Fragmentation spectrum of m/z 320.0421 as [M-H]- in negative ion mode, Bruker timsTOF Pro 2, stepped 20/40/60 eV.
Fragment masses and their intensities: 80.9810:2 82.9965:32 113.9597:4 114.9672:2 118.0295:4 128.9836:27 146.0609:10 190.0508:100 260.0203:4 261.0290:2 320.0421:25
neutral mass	321.0493
precursor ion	C15H14NO3S2-
fragments	190.0508 C10H8NO3-, 128.9836 C5H5S2-, 82.9965 C4H3S-
formula	C15H15NO3S2
rdbe	9
groups	carboxylic acid; amide; thioether; benzene ring; thiophene
name	3-{4-[3-(methylsulfanyl)thiophene-2-amido]phenyl}propanoic acid
smiles	CSc1ccsc1C(=O)Nc1ccc(CCC(=O)O)cc1
